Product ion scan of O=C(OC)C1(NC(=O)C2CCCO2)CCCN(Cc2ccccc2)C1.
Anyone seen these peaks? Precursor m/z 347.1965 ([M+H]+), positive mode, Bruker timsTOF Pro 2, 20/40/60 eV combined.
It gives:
strong (>30%): 347.1972 91.0543
medium (5-30%): 232.1334 287.1750
weak (<5%): 240.1235 170.0833 71.0494 65.0386
